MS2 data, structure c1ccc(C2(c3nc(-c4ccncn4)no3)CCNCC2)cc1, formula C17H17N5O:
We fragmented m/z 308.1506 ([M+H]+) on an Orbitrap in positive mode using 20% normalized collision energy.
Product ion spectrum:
strong, above 30% of base peak: [308.151 [C17H18N5O+]]
medium, 5-30%: [158.096 [C11H12N+] 160.112 [C11H14N+]]
weak, below 5%: [56.049 [C3H6N+] 170.097 275.129 [C17H15N4+]]
